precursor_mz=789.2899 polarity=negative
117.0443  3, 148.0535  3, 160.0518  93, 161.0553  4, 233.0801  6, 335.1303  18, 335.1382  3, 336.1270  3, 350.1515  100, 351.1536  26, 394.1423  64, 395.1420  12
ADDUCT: [2M-H]-
FORMULA: C21H21N3O5
PRECURSOR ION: C42H41N6O10-
RDBE: 13
SMILES: COc1cc2c(cc1OC)C(CC(=O)O)N(C(=O)c1cccc3cn[nH]c13)CC2
NAME: 2-[2-(1H-indazole-7-carbonyl)-6,7-dimethoxy-1,2,3,4-tetrahydroisoquinolin-1-yl]acetic acid
INSTRUMENT: Bruker timsTOF Pro 2
COLLISION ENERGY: 60 eV
CCS: 272.3
